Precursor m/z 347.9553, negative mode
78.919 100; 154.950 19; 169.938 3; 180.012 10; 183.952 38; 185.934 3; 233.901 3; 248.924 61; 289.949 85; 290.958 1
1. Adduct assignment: [M-H-H2O]-
2. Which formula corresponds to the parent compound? C11H14BrNO6S
3. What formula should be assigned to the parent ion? C11H11BrNO5S-
4. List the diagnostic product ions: 78.919 = bromide
5. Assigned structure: O=S(=O)(NC(CCO)C(=O)O)c1ccc(OC)c(Br)c1
6. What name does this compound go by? (2R)-2-(3-bromo-4-methoxybenzenesulfonamido)-4-hydroxybutanoic acid
7. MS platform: Bruker timsTOF Pro 2
8. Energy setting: 40 eV
